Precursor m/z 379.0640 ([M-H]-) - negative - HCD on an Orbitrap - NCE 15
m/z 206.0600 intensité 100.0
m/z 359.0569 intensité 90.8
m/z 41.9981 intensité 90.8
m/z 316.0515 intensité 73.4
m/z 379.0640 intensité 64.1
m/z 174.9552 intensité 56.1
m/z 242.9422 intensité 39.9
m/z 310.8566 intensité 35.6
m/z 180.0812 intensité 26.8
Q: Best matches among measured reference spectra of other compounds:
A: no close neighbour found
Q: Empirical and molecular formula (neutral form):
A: C21H14ClFN2O2
Q: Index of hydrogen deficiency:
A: 15
Q: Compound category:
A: Benzenoids > Fluorenes
Q: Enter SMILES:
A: O=C(NC(=O)c1c(F)cccc1Cl)NC1c2ccccc2-c2ccccc21
